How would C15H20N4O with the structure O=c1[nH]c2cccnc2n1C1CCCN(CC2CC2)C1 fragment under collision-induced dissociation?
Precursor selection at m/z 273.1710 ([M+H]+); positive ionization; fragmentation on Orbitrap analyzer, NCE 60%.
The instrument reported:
{"msms": [[138.128,29],[136.050,25],[110.096,13],[97.007,13],[96.081,7],[84.080,99],[56.049,12],[55.054,100]]}
